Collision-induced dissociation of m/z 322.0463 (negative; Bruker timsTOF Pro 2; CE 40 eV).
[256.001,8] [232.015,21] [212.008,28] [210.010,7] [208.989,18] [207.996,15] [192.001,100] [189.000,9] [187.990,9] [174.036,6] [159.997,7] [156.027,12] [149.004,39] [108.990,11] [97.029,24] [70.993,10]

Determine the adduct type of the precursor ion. [M-H]-. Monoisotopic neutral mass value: 323.0536. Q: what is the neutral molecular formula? C13H13ClF3NO3. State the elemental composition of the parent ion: C13H12ClF3NO3-. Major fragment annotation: 232.015 C10H6ClF3N-, 212.008 C10H5ClF2N-, 208.989 C9H4ClNO3-, 108.990 C3F3O-, 70.993 C3FO-. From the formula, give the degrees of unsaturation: 6. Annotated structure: CCOC(=O)C(NC(=O)CC(F)(F)F)c1ccc(Cl)cc1.
